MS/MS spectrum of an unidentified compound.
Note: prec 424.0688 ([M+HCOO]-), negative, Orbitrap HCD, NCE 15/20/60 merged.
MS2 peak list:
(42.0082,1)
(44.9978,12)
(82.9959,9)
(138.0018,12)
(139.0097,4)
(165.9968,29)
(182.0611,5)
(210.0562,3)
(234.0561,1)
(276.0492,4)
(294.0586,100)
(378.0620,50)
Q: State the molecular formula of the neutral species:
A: C21H17NO2S2
Q: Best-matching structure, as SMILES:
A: O=C(NCC(O)(c1ccsc1)c1cccs1)c1cccc2ccccc12
